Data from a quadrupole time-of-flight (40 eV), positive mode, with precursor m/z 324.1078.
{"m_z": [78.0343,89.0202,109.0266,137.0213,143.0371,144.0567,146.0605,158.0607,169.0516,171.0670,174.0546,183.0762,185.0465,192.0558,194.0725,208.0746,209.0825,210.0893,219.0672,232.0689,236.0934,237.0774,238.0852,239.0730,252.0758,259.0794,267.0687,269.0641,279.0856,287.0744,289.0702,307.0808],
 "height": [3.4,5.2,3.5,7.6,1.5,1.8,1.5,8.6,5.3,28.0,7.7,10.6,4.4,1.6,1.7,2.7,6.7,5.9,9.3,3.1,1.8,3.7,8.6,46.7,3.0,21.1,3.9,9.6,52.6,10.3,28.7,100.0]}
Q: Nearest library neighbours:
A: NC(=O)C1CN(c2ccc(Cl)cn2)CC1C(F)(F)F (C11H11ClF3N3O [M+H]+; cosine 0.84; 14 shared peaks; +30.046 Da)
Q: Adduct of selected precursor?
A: [M+H]+
Q: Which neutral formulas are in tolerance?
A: C11H14ClN9O (-1.4 ppm), C14H12F3N5O (+3.5 ppm), C9H21ClF2N3O3P (+8.7 ppm), C15H18ClN3O3 (-9.7 ppm); 53 CHNOPSFCl formulas within 10 ppm
Q: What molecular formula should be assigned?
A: C14H12F3N5O
Q: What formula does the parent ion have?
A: C14H13F3N5O+
Q: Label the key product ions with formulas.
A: 307.0808 C14H10F3N4O+, 279.0856 C13H10F3N4+, 239.0730 C13H8FN4+
Q: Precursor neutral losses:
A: H3N (ammonia) to 307.0808; CH3NO (formamide (or NH3 + CO)) to 279.0856
Q: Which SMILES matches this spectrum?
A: N#Cc1c(N2CC(C(N)=O)C(C(F)(F)F)C2)nc2ccccn12
